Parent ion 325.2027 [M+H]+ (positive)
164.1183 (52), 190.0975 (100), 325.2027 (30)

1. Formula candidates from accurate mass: C19H24N4O (+1.3 ppm), C17H29N2O2P (-3.8 ppm), C9H25FN10S (-4.4 ppm); 11 CHNOPSFCl formulas within 5 ppm
2. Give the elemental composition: C19H24N4O
3. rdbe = 10
4. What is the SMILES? O=C(NCCCc1ccccc1)NC1CCN(c2ccccn2)C1
5. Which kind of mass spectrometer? Orbitrap ID-X
6. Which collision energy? 20% (normalized)
